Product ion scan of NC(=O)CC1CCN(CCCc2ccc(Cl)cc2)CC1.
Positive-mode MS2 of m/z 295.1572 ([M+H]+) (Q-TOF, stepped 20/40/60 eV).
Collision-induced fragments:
strong (>30%): 125.016 [C7H6Cl+] 295.158 [C16H24ClN2O+]
medium (5-30%): 82.065 [C5H8N+] 83.049 [C5H7O+] 86.060 [C4H8NO+] 96.081 [C6H10N+] 126.092 [C7H12NO+] 155.026 234.105 [C14H17ClN+] 278.131 [C16H21ClNO+]
weak (<5%): 84.081 [C5H10N+] 89.039 [C7H5+] 140.107 [C8H14NO+]
CCS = 165.0
